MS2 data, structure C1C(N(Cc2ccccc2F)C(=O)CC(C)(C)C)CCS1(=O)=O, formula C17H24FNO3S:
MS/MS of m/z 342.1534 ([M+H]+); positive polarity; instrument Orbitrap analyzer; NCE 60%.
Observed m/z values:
strong (>30%): 57.0696 109.0444
medium (5-30%): 41.0384 71.0852
weak (<5%): 43.0541
